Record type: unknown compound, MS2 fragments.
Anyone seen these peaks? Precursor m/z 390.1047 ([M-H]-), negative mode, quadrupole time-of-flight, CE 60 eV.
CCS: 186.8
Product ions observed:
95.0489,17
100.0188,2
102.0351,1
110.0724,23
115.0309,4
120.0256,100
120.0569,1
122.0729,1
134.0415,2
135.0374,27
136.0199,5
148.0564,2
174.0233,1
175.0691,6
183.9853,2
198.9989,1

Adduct [M-H]- -> M = 390.1047 + 1.0073 = 391.1120 Da
Accurate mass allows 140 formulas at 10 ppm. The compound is C17H18FN5O3S (+1.4 ppm, 11 rings plus double bonds).
So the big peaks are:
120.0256 C7H3FN-, loss of C10H14N4O3S
110.0724 C5H8N3-, loss of C12H9FN2O3S
The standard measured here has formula C17H18FN5O3S and structure Cc1cc(N2CCCC(NS(=O)(=O)c3cccc(F)c3C#N)C2=O)n(C)n1.
